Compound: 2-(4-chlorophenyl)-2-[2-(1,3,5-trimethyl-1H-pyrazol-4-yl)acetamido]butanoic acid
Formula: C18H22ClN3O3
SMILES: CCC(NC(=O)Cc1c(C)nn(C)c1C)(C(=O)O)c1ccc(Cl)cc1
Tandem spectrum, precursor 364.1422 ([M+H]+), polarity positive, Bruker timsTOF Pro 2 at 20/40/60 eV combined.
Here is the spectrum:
364.143	67	C18H23ClN3O3+
318.136	2	C17H21ClN3O+
168.114	43	C8H14N3O+
168.058	3	C9H11ClN+
151.087	6	C8H11N2O+
141.011	5	C7H6ClO+
125.016	8	C7H6Cl+
123.092	100	C7H11N2+
109.077	2	C6H9N2+
82.065	7
Collision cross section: 189.0
